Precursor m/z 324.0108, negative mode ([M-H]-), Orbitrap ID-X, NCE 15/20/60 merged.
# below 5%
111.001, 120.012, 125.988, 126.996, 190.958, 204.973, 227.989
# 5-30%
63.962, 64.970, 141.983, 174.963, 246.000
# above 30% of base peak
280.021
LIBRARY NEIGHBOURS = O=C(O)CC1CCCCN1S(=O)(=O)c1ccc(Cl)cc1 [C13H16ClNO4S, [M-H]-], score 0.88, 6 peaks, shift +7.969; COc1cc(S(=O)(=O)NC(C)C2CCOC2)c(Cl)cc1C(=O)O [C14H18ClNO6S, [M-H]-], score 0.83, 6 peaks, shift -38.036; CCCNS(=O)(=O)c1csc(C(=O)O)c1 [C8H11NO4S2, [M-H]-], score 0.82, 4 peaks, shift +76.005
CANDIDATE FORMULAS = C13H4FN7OS (-0.4 ppm), C9H15ClF3NO2S2 (-1.3 ppm), C11H13ClFNO5S (-1.9 ppm), C9H7ClF3N5O3 (-2.7 ppm), C10H11ClF2N3O3P (-4.3 ppm); 44 CHNOPSFCl formulas within 5 ppm
FORMULA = C11H13ClFNO5S
FRAGMENTS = 280.021 C10H12ClFNO3S-, 246.000 C9H9ClNO3S-, 174.963 C6H4ClO2S-, 64.970 HO2S-, 63.962 O2S-
GROUPS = carboxylic acid; methoxy; sulfonamide; benzene ring; aryl chloride
SMILES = COc1c(C(=O)O)cc(Cl)cc1S(=O)(=O)NCCCF
